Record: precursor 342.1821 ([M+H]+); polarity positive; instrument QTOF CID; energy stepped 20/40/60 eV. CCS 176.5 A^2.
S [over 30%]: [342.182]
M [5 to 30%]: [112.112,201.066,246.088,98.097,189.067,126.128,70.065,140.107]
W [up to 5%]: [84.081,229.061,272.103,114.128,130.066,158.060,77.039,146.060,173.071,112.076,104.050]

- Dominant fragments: 246.088 C12H12N3O3+, 201.066 C11H9N2O2+, 189.067 C10H9N2O2+, 112.112 C7H14N+, 98.097 C6H12N+
- Any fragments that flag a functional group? 84.081 = tetrahydropyridinium (piperidine type)
- What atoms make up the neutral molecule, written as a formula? C19H23N3O3
- Can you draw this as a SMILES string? c1(Oc2cccc(OCC(=O)N3C(C)CCCC3C)c2)ncccn1
